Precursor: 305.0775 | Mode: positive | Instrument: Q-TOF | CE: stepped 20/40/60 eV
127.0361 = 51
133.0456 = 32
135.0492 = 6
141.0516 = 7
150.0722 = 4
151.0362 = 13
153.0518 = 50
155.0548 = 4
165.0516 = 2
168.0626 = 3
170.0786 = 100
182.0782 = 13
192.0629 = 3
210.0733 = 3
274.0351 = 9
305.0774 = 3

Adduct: [M+H]+
Neutral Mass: 304.0693
Formula: C12H14F2N2O3S
Rdbe: 6
Smiles: CNS(=O)(=O)CC(=O)NC1CC1c1cccc(F)c1F
